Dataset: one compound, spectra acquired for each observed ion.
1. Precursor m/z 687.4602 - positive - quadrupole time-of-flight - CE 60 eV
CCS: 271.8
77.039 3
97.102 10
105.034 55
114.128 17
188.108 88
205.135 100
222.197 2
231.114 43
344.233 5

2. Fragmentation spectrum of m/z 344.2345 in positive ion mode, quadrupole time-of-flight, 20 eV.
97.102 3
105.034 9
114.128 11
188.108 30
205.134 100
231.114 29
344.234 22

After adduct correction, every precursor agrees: 343.2265 from 687.4602 as [2M+H]+, 343.2272 from 344.2345 as [M+H]+.
1. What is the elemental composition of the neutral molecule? C20H29N3O2
2. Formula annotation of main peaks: from the [M+H]+ precursor, 231.114 C13H15N2O2+, 205.134 C12H17N2O+, 188.108 C12H14NO+, 114.128 C7H16N+, 105.034 C7H5O+
3. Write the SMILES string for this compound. CC1(CNC(=O)NC2CCN(C(=O)c3ccccc3)CC2)CCCC1
